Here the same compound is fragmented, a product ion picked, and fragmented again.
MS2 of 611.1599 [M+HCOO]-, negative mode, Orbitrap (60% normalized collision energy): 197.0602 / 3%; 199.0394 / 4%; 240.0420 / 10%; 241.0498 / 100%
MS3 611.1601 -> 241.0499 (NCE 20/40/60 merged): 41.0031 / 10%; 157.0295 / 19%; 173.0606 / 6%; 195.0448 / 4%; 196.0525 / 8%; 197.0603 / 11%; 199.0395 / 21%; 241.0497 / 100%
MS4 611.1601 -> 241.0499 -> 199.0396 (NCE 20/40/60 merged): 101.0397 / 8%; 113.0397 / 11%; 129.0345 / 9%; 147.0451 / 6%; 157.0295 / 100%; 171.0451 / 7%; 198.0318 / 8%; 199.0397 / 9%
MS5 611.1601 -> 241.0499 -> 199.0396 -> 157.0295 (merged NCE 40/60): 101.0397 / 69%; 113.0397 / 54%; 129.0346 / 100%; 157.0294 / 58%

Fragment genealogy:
C27H31O16- -(C13H22O12)-> C14H9O4- -(C2H2O)-> C12H7O3- -(C2H2O)-> C10H5O2-
formula: C26H30O14
smiles: C(O)C1OC(Oc2cc(O)cc(-c3cc4ccc(OC5OC(CO)C(O)C(O)C5O)cc4o3)c2)C(O)C(O)C1O
name: Mulberroside F
